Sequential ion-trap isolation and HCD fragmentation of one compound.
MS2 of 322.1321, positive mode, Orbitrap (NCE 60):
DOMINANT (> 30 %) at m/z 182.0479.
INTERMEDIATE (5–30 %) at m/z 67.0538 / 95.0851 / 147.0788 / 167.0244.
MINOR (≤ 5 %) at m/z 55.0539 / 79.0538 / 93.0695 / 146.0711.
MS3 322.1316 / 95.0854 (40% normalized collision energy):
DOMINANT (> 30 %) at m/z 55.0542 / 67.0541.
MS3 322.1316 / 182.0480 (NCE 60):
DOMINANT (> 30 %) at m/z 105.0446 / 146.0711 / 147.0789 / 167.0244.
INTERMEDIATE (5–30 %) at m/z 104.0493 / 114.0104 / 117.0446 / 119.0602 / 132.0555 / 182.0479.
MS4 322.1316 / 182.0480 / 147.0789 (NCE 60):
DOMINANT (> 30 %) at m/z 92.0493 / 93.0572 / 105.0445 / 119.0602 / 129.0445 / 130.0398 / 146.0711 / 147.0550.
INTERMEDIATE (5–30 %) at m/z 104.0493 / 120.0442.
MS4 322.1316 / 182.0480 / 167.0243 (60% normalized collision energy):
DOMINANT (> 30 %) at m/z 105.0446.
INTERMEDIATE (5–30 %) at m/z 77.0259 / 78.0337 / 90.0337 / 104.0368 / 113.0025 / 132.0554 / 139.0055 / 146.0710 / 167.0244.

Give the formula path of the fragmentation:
C16H21ClN3O2+, minus C9H10ClN3O2 gives C7H11+
C16H21ClN3O2+, minus C8H12O2 gives C8H9ClN3+, minus Cl gives C8H9N3+
C16H21ClN3O2+, minus C8H12O2 gives C8H9ClN3+, minus CH3 gives C7H6ClN3+
Adduct	[M+H]+
Formula	C16H20ClN3O2
Smiles	c12cccc(Cl)c1nc(NC(=O)CCC1CCOCC1)n2C
